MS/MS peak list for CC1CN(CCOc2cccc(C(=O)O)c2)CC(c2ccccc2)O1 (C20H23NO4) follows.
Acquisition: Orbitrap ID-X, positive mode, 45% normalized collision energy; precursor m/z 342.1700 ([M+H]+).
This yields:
major (30-100%): m/z 59.049 [C3H7O+], 72.081 [C4H10N+], 91.054 [C7H7+], 105.070 [C8H9+], 117.070 [C9H9+], 129.070 [C10H9+], 132.081 [C9H10N+], 144.081 [C10H10N+], 146.096 [C10H12N+], 160.112 [C11H14N+]
moderate (5-30%): m/z 93.070 [C7H9+], 121.065 [C8H9O+], 128.062 [C10H8+], 132.093 [C10H12+], 158.097 [C11H12N+], 284.128 [C17H18NO3+]
